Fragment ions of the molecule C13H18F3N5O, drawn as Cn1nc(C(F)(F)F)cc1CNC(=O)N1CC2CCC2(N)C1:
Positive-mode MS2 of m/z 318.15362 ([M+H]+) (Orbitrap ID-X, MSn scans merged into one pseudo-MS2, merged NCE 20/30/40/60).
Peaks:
42.03387 23 <C2H4N+>
70.02872 20 <C3H4NO+>
79.05406 26 <C6H7+>
96.08070 71 <C6H10N+>
97.03957 92 <C4H5N2O+>
139.08644 100 <C7H11N2O+>
163.04775 30 <C6H6F3N2+>
318.15341 26 <C13H19F3N5O+>
